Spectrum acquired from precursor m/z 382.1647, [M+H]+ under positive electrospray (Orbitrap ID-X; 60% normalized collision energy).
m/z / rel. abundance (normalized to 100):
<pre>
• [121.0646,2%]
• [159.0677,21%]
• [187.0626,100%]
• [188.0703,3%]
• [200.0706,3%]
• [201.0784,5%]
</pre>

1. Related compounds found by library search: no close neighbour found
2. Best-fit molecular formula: C22H23NO5
3. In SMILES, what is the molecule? c1cn(CCOCC)c(=O)c2cccc(OCC(=O)c3ccc(OC)cc3)c12
